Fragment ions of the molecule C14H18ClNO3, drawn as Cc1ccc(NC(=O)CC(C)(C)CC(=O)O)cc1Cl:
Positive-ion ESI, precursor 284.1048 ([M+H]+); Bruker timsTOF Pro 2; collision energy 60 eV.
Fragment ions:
strong (>30%): 77.0392 [C6H5+] 104.0499 [C7H6N+] 113.0155 [C6H6Cl+] 125.0156 [C7H6Cl+] 140.0266 [C7H7ClN+]
medium (5-30%): 83.0493 [C5H7O+] 89.0391 [C7H5+] 98.9999 106.0654 [C7H8N+] 107.0730 [C7H9N+]
weak (<5%): 78.0338 [C5H4N+] 105.0574 [C7H7N+] 127.0187 [C9H3O+] 142.0420 [C7H9ClN+]
